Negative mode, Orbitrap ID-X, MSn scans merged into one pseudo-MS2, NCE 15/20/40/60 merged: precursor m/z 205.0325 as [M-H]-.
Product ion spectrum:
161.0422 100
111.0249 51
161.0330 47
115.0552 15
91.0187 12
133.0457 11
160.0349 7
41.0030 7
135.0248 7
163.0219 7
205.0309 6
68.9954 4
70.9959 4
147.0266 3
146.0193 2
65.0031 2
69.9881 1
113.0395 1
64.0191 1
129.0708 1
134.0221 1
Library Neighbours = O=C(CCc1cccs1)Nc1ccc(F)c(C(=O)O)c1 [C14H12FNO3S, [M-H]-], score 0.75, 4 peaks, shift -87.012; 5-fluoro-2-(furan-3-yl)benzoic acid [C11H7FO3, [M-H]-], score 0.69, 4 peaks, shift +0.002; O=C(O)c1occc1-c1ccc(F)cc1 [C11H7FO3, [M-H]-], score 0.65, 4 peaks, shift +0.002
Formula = C11H10O2S
Fragments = 161.0422 C10H9S-, 160.0349 C10H8S-, 41.0030 C2HO-
Neutral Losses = CO2 (carbon dioxide) to 161.0422
Groups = carboxylic acid, benzene ring, thiophene
Smiles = c1(C)ccc2scc(CC(=O)O)c2c1
